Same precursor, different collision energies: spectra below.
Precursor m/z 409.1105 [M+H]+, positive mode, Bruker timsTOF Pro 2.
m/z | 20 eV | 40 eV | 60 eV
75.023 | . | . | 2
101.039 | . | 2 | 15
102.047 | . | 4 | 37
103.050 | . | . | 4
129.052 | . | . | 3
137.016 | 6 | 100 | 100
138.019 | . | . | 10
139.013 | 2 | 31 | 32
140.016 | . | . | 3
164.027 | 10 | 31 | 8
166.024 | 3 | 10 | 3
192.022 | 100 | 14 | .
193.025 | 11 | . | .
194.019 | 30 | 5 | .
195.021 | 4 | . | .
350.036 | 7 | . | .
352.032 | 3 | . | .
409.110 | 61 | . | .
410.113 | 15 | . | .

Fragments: 192.022 C10H7ClNO+, 164.027 C9H7ClN+
Formula: C18H21ClN4O3S
Smiles: CCN(C)S(=O)(=O)c1c(C)nn(Cc2coc(-c3ccc(Cl)cc3)n2)c1C
